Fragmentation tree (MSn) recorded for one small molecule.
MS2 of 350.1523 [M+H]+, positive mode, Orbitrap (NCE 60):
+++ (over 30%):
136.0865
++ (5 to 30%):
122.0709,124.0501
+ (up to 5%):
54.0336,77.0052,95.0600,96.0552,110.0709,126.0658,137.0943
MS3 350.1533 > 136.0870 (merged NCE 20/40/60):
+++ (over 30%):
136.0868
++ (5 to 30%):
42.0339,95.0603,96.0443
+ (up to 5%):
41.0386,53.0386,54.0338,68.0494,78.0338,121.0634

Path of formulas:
C17H24N3O3S+ -(C10H14O3S)-> C7H10N3+
FORMULA: C17H23N3O3S
SMILES: Cc1ccc(C(C)C)c(OCc2nnc3n2CCS(=O)(=O)CC3)c1
